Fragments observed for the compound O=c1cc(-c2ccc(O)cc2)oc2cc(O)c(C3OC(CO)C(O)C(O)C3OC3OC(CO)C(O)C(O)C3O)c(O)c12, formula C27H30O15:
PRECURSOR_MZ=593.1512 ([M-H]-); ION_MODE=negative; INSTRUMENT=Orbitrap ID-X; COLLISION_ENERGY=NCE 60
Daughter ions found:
59.013: 588
71.013: 202
89.024: 84
101.024: 71
269.045: 69
282.052: 77
293.044: 999
311.055: 76
